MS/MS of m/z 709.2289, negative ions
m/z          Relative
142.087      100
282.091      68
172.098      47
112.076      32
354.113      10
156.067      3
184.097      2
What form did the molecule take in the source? [2M-H]-. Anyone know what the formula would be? C17H22ClNO5. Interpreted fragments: 282.091 C14H17ClNO3-, 172.098 C8H14NO3-, 142.087 C7H12NO2-, 112.076 C6H10NO-. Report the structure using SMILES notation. O=C(O)CCN(C(=O)COCc1ccccc1Cl)C1CCOCC1. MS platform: Bruker timsTOF Pro 2. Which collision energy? 60 eV. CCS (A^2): 262.7.
